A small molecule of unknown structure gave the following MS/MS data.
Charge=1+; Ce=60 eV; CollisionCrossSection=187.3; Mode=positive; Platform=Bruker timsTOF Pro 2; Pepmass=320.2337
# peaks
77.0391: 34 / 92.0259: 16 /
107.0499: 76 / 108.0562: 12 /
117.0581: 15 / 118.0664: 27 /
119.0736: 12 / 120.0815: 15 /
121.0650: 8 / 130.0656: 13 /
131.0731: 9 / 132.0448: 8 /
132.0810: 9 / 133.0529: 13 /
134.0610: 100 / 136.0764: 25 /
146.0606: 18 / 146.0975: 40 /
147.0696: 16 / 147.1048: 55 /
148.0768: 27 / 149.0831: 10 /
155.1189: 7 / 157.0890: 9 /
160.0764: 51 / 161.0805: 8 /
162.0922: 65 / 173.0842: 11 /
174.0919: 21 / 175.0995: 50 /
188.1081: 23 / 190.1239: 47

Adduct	[M+H]+
Formula	C18H29N3O2
Smiles	CCCN(CC)C(=O)NC1CCCN(c2cccc(OC)c2)C1
